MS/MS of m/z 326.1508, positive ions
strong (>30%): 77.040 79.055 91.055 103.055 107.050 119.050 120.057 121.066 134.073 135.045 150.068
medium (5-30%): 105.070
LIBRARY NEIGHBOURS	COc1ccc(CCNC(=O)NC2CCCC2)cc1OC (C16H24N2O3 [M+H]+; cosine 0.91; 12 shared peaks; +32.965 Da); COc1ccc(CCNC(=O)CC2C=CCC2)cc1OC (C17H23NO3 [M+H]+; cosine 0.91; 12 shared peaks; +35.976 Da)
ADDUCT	[M+H]+
FORMULA	C18H19N3O3
SMILES	COc1ccc(CCNc2nc3ccccc3c(=O)[nH]2)cc1OC
INSTRUMENT	Bruker timsTOF Pro 2
COLLISION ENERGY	60 eV
CCS	168.7
